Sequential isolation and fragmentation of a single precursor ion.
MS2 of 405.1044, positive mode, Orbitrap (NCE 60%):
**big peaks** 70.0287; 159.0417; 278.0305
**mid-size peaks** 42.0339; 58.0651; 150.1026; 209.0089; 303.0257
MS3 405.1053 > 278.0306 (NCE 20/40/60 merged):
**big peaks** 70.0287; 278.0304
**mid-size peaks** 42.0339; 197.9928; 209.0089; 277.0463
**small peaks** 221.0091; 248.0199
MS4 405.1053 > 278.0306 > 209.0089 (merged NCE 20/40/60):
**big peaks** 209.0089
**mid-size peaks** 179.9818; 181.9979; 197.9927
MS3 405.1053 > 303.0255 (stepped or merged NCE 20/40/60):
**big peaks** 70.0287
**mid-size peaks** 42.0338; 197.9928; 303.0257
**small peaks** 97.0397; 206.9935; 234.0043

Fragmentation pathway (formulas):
C15H17ClF3N6O2+ -(C4H10N2O)-> C11H7ClF3N4O+
Ion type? [M+H]+
Which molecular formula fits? C15H16ClF3N6O2
Inferred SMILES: n1(CC(=O)N(C)C)nc2n(c1=O)CCN(c1ncc(C(F)(F)F)cc1Cl)C2
